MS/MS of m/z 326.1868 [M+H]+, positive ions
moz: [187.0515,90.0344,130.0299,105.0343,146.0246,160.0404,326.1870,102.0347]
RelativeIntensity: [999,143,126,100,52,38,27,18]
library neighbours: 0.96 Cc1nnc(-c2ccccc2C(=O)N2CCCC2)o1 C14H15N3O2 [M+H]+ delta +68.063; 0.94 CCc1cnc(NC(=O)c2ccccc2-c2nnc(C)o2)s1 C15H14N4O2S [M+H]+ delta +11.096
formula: C19H23N3O2
groups: amide, benzene ring
smiles: Cc1nnc(-c2ccccc2C(=O)NC2CC2C2CCCCC2)o1
instrument: Bruker timsTOF Pro 2
collision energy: stepped 20/40/60 eV
ccs: 260.1
